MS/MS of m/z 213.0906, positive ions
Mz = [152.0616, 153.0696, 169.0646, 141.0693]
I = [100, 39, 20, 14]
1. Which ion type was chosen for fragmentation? [M+H-H2O]+
2. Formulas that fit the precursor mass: C12H16F2S (-0.8 ppm), C14H14O3 (-1.8 ppm), C9H15ClN4O (+2.0 ppm), C5H16FN4O3P (-2.2 ppm), C6H16ClFN4O2 (-3.0 ppm); 9 CHNOPSFCl formulas within 5 ppm
3. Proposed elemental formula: C14H14O3
4. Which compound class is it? Phenylpropanoids and polyketides > Kavalactones
5. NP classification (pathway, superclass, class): Shikimates and Phenylpropanoids > Styrylpyrones
6. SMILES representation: c1cccc(C=CC2CC(OC)=CC(=O)O2)c1
7. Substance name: Kawain
8. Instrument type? Orbitrap ID-X
9. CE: NCE 60%
